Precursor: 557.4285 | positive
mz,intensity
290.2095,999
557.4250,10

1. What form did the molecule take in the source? [2M+Na]+
2. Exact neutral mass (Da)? 267.2198
3. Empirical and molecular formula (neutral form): C16H29NO2
4. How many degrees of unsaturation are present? 3
5. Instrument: Bruker timsTOF Pro 2
6. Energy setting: stepped 20/40/60 eV
7. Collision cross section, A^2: 252.0
